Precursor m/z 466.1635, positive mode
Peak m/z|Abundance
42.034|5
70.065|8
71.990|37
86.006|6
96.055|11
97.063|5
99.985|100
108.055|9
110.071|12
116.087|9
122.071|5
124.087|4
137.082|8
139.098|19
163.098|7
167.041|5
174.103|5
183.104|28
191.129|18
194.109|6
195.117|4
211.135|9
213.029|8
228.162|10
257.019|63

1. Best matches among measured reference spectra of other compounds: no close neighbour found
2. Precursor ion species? [M+H]+
3. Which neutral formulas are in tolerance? C20H22F3N7OS (+0.8 ppm), C12H26F2N7O8P (+2.9 ppm), C17H23N9O5S (+4.2 ppm); 125 CHNOPSFCl formulas within 5 ppm
4. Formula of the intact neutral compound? C20H22F3N7OS
5. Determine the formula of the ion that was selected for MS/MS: C20H23F3N7OS+
6. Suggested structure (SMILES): Cn1ncc(NC(=O)c2nc(-c3c(F)cccc3F)sc2N)c1N1CCC(N)C(F)CC1
7. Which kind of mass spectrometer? Orbitrap ID-X
8. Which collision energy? NCE 60%
